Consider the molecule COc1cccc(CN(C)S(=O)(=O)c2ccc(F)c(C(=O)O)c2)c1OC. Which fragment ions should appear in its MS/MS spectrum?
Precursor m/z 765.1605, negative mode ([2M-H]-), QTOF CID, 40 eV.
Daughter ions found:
338.0867[100%];202.0341[11%];158.9922[43%]
Ion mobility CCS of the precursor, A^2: 256.0
